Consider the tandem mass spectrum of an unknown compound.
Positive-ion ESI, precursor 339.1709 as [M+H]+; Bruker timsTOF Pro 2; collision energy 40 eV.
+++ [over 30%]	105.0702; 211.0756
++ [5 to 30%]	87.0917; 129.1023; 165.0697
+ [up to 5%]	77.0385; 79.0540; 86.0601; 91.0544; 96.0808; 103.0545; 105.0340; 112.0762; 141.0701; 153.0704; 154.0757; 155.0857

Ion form [M+H]+; neutral M computed as 339.1709 - 1.0073 = 338.1636.
For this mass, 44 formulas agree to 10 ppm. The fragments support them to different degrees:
C13H22N8OS -0.3 ppm, 97%
C11H24FN6O3P +1.4 ppm, 97%
C20H22N2O3 +1.7 ppm, 99%
C10H20F2N8O3 +2.9 ppm, 98%
C15H23ClN6O +4.2 ppm, 96%
Formula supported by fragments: C20H22N2O3, +1.7 ppm, RDBE 11.
Main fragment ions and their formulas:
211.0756 C14H11O2+, loss of C6H12N2O
165.0697 C13H9+, loss of C7H14N2O3
155.0857 C12H11+, loss of C8H12N2O3
129.1023 C6H13N2O+, loss of C14H10O2
87.0917 C4H11N2+, loss of C16H12O3
Spectrum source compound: CC(=O)N1CCN(C(=O)c2cc(Cc3ccccc3)ccc2O)CC1, C20H22N2O3.
